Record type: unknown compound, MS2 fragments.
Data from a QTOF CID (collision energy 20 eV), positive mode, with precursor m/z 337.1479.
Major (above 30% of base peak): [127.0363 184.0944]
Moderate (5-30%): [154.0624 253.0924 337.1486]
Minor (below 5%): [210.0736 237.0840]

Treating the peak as [M+H]+ leaves a neutral of 337.1479 - 1.0073 = 336.1406 Da.
55 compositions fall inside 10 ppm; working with C16H18F2N4O2 (+2.5 ppm; RDBE 9).
My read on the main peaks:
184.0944 C10H12F2N+, loss of C6H7N3O2
154.0624 C6H8N3O2+, loss of C10H11F2N
127.0363 C7H5F2+, loss of C9H14N4O2
Candidate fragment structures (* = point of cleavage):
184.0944 *N(Cc1c(F)cccc1F)C1CC1
154.0624 *C(=O)NCCc1nc(C)no1
127.0363 *Cc1c(F)cccc1F
So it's Cc1noc(CCNC(=O)N(Cc2c(F)cccc2F)C2CC2)n1, which fits C16H18F2N4O2.
